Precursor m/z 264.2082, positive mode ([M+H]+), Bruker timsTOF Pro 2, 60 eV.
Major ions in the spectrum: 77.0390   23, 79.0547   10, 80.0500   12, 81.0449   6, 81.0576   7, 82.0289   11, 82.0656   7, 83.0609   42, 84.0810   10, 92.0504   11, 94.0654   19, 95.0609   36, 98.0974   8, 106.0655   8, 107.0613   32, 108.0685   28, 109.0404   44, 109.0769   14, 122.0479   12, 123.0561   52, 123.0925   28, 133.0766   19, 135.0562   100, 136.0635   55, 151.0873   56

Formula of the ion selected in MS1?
C15H26N3O+
For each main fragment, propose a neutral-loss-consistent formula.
151.0873 C8H11N2O+; 136.0635 C7H8N2O+; 135.0562 C7H7N2O+; 123.0925 C7H11N2+; 109.0404 C5H5N2O+; 108.0685 C6H8N2+; 107.0613 C6H7N2+; 83.0609 C4H7N2+
Determine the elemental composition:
C15H25N3O
Sum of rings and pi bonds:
5
What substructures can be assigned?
amide; pyrazole
Title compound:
4-methyl-1-[3-methyl-5-(propan-2-yl)-1H-pyrazole-4-carbonyl]azepane
Resolved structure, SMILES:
Cc1n[nH]c(C(C)C)c1C(=O)N1CCCC(C)CC1
